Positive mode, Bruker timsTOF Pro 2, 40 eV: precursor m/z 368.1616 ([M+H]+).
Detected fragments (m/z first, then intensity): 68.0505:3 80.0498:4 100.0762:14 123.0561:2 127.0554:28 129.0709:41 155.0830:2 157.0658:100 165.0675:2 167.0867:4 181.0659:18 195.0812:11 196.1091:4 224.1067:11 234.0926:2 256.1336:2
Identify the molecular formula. C20H21N3O4
In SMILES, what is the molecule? COC1CC(c2nnc(C)o2)N(C(=O)COc2ccc3ccccc3c2)C1
